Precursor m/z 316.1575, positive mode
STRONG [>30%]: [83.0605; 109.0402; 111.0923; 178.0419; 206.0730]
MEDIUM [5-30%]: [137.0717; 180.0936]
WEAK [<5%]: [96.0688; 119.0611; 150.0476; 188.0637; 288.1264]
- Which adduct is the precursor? [M+H]+
- Which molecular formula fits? C16H18FN5O
- Proposed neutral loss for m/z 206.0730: C6H10N2
- Structure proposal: CCn1nc(C)cc1C(=O)Nc1nc2ccc(F)cc2n1CC
- Which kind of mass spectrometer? Bruker timsTOF Pro 2
- CE: 40 eV
- Collision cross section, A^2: 177.5
